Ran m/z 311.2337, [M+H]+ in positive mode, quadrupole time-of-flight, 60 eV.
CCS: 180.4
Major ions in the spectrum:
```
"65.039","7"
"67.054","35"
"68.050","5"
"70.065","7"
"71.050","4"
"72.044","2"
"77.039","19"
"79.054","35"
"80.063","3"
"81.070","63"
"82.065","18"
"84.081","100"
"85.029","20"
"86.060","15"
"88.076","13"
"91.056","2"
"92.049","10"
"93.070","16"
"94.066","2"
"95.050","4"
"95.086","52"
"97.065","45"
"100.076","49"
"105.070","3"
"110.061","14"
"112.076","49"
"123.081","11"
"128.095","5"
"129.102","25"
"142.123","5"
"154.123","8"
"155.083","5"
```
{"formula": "C17H30N2O3", "name": "1-[3-methyl-4-(morpholin-4-yl)pyrrolidin-1-yl]-3-(oxan-2-yl)propan-1-one", "smiles": "CC1CN(C(=O)CCC2CCCCO2)CC1N1CCOCC1"}
